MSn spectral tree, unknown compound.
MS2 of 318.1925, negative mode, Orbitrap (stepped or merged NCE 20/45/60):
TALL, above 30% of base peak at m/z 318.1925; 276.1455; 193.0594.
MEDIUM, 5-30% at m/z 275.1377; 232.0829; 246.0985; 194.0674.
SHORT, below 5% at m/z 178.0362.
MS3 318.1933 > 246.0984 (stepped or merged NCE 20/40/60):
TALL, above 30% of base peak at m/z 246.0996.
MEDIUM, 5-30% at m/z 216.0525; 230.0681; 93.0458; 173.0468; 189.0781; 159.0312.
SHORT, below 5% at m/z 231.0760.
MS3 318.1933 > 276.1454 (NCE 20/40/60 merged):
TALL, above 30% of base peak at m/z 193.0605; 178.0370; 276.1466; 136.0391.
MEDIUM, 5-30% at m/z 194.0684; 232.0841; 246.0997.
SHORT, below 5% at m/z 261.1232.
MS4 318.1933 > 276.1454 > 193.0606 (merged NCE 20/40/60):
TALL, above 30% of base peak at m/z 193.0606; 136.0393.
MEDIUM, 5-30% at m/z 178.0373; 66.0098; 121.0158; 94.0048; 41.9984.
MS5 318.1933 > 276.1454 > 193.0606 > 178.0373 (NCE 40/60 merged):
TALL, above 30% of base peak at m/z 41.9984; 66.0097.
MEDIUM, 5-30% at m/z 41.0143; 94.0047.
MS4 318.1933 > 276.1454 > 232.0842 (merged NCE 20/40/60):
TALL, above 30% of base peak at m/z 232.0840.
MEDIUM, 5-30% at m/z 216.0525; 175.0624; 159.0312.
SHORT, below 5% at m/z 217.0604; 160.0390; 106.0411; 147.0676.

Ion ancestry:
C16H24N5O2- -(C5H12)-> C11H12N5O2-
C16H24N5O2- -(C3H6)-> C13H18N5O2- -(C6H11)-> C7H7N5O2- -(CH3)-> C6H4N5O2-
C16H24N5O2- -(C3H6)-> C13H18N5O2- -(C3H8)-> C10H10N5O2-
- State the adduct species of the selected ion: [M-H]-
- Chemical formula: C16H25N5O2
- Proposed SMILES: CC(C)n1c(NC2CCCCC2)nc2c1c(=O)n(C)c(=O)n2C
- Name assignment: 8-(cyclohexylamino)-7-isopropyl-1,3-dimethyl-3,7-dihydro-1H-purine-2,6-dione
